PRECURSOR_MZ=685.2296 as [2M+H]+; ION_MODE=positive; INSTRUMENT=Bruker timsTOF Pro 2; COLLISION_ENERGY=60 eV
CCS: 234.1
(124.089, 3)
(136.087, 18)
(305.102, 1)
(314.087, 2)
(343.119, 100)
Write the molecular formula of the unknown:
C15H14F4N4O
Please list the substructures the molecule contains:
amide; benzene ring; trifluoromethyl; aryl fluoride
What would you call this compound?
3-fluoro-N-({5H,6H,7H,8H-[1,2,4]triazolo[4,3-a]pyridin-3-yl}methyl)-4-(trifluoromethyl)benzamide
Identify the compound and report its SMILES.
O=C(NCc1nnc2n1CCCC2)c1ccc(C(F)(F)F)c(F)c1
